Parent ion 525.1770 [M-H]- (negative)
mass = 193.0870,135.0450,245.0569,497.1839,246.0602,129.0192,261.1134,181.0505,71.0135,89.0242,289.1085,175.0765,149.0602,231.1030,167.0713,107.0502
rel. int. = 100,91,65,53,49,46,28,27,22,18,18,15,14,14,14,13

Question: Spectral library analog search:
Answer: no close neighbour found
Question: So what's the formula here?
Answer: C28H30O10
Question: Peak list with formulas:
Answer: 497.1839 C27H29O9-, 289.1085 C16H17O5-, 261.1134 C15H17O4-, 175.0765 C11H11O2-, 149.0602 C9H9O2-, 135.0450 C8H7O2-, 89.0242 C3H5O3-, 71.0135 C3H3O2-
Question: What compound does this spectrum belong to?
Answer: Physalin F
Question: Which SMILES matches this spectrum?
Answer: C1C2C(CCC3(O)C(=O)OC4(C)C5CC6(C)C(COC27OC34C6C7=O)C(=O)O5)C2(C)C(=O)C=CCC23OC13
Question: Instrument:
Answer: Orbitrap ID-X
Question: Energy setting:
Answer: NCE 30
